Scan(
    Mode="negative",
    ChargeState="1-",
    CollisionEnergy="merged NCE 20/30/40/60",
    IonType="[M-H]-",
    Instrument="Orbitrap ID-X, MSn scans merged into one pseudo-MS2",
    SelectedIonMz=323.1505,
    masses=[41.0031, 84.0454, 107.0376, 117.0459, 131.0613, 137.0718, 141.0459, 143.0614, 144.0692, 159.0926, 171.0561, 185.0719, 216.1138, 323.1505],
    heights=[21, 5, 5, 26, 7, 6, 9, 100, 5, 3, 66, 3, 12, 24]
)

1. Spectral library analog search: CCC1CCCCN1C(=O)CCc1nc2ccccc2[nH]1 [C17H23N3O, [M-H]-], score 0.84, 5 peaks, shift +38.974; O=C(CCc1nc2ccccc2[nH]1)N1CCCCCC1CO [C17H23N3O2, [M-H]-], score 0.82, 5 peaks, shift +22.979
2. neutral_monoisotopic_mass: 324.1586
3. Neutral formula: C18H20N4O2
4. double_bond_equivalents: 11
5. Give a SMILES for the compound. COc1ncccc1CN(C)C(=O)CCc1nc2ccccc2[nH]1
6. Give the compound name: 3-(1H-1,3-BENZODIAZOL-2-YL)-N-[(2-METHOXYPYRIDIN-3-YL)METHYL]-N-METHYLPROPANAMIDE
